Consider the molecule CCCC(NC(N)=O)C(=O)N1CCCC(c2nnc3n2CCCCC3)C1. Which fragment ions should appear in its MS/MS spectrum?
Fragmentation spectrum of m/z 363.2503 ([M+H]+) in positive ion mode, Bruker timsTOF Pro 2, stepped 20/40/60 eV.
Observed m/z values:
intense | 221.177 [C12H21N4+],346.224 [C18H28N5O2+],192.151 [C11H18N3+],320.245 [C17H30N5O+]
moderate | 363.250 [C18H31N6O2+],164.119 [C9H14N3+],152.119 [C8H14N3+],328.214 [C18H26N5O+],136.088 [C7H10N3+]
faint | 219.161 [C12H19N4+],190.135 [C11H16N3+],302.234 [C17H28N5+],204.150 [C12H18N3+],150.103 [C8H12N3+],247.157 [C13H19N4O+]
